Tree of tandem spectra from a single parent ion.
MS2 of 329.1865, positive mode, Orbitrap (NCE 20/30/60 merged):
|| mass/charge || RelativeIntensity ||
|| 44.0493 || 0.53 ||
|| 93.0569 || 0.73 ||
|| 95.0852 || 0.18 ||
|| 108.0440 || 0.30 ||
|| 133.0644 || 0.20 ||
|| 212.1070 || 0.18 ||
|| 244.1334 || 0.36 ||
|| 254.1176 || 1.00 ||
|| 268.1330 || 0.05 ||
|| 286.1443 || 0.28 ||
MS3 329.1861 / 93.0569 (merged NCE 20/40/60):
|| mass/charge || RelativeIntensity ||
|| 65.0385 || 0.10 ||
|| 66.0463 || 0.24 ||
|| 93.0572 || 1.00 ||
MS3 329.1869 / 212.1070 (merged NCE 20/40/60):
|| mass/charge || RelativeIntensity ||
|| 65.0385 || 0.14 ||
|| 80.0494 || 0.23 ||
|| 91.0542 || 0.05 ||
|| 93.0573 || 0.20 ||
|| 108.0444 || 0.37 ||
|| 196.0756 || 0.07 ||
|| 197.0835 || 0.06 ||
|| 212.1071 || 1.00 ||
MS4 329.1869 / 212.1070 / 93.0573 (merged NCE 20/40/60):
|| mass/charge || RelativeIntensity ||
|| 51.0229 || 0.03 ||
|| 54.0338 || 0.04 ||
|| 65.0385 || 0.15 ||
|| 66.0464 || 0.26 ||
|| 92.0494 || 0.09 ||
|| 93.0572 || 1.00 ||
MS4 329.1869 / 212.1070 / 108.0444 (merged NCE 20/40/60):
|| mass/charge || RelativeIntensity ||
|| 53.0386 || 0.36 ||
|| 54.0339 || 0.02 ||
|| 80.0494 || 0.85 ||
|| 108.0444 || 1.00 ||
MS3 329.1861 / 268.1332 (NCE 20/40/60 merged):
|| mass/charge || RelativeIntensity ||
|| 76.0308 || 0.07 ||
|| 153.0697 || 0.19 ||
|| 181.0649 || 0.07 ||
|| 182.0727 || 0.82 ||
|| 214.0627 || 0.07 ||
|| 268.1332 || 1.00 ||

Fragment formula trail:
C19H25N2O3+, minus C13H18NO3 gives C6H7N+
C19H25N2O3+, minus C5H11NO2 gives C14H14NO+, minus C8H7O gives C6H7N+
C19H25N2O3+, minus C5H11NO2 gives C14H14NO+, minus C8H8 gives C6H6NO+
C19H25N2O3+, minus C2H7NO gives C17H18NO2+
The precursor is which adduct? [M+H]+
Which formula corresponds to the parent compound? C19H24N2O3
Give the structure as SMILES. COCCc1ccc(Oc2ccc(NC(=O)CC(C)N)cc2)cc1
